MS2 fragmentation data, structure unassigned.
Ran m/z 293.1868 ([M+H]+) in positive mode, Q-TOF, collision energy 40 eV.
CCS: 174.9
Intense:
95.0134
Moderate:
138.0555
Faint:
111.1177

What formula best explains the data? C16H24N2O3
Molecule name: N-cyclooctyl-2-[(furan-3-yl)formamido]propanamide
In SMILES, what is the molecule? CC(NC(=O)c1ccoc1)C(=O)NC1CCCCCCC1
